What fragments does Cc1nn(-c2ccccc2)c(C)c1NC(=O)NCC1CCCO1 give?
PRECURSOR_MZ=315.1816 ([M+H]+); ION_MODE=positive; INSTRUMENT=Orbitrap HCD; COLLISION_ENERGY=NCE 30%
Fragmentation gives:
214.098 100 C12H12N3O+
202.123 69
102.091 12 C5H12NO+
315.182 7 C17H23N4O2+
85.065 7 C5H9O+
182.093 6
188.118 3 C11H14N3+
184.112 3
91.054 3
135.044 3
84.081 2 C5H10N+
